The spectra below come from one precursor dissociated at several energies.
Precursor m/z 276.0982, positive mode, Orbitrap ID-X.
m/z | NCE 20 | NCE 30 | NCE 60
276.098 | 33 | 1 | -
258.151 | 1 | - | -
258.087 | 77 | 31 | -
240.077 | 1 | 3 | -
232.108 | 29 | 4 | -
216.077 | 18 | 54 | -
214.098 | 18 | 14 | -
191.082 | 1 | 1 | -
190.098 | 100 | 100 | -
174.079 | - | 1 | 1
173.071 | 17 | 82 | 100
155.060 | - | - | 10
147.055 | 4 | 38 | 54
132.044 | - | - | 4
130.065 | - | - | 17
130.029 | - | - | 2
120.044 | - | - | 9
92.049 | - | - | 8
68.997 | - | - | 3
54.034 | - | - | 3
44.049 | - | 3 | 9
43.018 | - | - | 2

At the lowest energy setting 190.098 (C10H12N3O+) is the base peak; at the highest, 173.071 (C10H9N2O+) is.
Adduct: [M+H]+. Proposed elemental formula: C13H13N3O4. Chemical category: Benzodiazines. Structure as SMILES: C(=O)(O)CC(=O)NC(C)c1nc(=O)c2ccccc2[nH]1.
